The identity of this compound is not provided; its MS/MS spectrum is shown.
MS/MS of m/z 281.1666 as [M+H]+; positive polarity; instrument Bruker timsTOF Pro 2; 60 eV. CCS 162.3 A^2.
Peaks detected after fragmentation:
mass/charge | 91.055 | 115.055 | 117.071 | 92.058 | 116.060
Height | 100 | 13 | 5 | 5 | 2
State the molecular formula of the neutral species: C15H21FN2O2. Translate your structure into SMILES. O=C(NCCCF)N1CCOC(Cc2ccccc2)C1.
